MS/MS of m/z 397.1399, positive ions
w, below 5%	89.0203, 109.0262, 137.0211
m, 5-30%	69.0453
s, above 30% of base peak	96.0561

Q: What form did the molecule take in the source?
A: [M+H]+
Q: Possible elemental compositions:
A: C17H16F4N6O (+1.1 ppm), C15H26Cl2N4O4 (-1.2 ppm), C18H24ClF3O4 (+2.8 ppm), C9H20F4N8O3S (+2.8 ppm), C19H22F6S (-5.1 ppm); 163 CHNOPSFCl formulas within 10 ppm
Q: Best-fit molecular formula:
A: C17H16F4N6O
Q: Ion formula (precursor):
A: C17H17F4N6O+
Q: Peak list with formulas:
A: 96.0561 C4H6N3+
Q: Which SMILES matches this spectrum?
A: C1N(Cc2cnn(C)n2)CCC1(c1nc(-c2cccc(F)c2)no1)C(F)(F)F
Q: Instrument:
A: Bruker timsTOF Pro 2
Q: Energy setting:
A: 60 eV
Q: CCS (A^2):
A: 183.8
